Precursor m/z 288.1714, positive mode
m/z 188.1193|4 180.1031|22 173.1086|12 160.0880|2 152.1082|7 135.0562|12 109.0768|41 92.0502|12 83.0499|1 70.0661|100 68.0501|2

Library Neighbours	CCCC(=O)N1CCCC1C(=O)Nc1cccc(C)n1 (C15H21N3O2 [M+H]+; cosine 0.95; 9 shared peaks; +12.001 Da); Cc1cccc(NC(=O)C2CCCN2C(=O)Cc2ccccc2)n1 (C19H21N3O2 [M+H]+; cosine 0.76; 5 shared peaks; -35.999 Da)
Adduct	[M+H]+
Formula	C16H21N3O2
Fragments	188.1193 C11H14N3+, 180.1031 C10H14NO2+, 173.1086 C11H13N2+, 152.1082 C9H14NO+, 135.0562 C7H7N2O+, 109.0768 C6H9N2+, 92.0502 C6H6N+, 70.0661 C4H8N+
Diagnostic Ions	70.0661 = pyrrolinium (proline/pyrrolidine immonium)
Rdbe	8
Name	(2S)-1-(2-cyclopropylacetyl)-N-(6-methylpyridin-2-yl)pyrrolidine-2-carboxamide
Smiles	Cc1cccc(NC(=O)C2CCCN2C(=O)CC2CC2)n1
Instrument	Bruker timsTOF Pro 2
Collision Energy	40 eV
Ccs	169.0
